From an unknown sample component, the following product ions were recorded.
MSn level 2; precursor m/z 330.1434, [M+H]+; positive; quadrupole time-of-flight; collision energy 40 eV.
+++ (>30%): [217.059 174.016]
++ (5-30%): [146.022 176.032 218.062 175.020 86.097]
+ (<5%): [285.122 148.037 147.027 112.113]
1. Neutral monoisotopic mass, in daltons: 329.1351
2. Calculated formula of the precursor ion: C15H19F3N3O2+
3. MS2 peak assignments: 285.122 C14H16F3N2O+, 217.059 C9H8F3N2O+, 176.032 C7H5F3NO+, 174.016 C7H3F3NO+, 148.037 C6H5F3N+, 146.022 C6H3F3N+, 86.097 C5H12N+
4. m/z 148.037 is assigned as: C6H5F3N+
5. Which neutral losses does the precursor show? CH3NO (formamide (or NH3 + CO)) to 285.122
6. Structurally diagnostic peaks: 86.097 = leucine/isoleucine immonium
7. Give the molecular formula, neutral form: C15H18F3N3O2
8. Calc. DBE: 7
9. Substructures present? amide; lactam; pyridine; piperazine; trifluoromethyl
10. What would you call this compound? 3-(2-methylpropyl)-4-[5-(trifluoromethyl)pyridine-3-carbonyl]piperazin-2-one
11. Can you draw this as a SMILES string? CC(C)CC1C(=O)NCCN1C(=O)c1cncc(C(F)(F)F)c1
